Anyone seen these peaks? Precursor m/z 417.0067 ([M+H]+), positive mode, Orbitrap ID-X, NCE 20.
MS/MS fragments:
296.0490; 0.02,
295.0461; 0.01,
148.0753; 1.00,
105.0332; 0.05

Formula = C16H14Cl2N2O5S
Class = Benzoic acids and derivatives
Smiles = NS(=O)(=O)c1cc(C(=O)OCCNC(=O)c2ccccc2)c(Cl)cc1Cl
